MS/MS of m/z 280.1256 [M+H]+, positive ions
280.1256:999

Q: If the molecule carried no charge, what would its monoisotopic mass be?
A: 279.1183
Q: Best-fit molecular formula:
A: C14H15F2N3O
Q: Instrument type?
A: Orbitrap ID-X
Q: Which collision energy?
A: NCE 20%
